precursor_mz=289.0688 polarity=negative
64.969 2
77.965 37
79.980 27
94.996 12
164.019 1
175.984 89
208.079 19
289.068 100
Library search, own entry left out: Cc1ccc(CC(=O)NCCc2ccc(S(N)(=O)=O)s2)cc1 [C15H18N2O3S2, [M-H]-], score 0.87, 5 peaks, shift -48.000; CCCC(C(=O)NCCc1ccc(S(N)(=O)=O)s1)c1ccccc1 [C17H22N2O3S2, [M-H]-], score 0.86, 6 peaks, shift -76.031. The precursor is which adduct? [M-H]-. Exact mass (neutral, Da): 290.0759. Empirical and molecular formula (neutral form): C11H18N2O3S2. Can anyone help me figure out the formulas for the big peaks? 208.079 C11H14NOS-; 175.984 C5H6NO2S2-; 94.996 C5H3S-; 79.980 H2NO2S-; 77.965 NO2S-. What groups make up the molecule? amide; sulfonamide; thiophene. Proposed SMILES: CC(C)CC(=O)NCCc1ccc(S(N)(=O)=O)s1. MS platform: Bruker timsTOF Pro 2. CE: 20/40/60 eV combined. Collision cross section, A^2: 171.1.
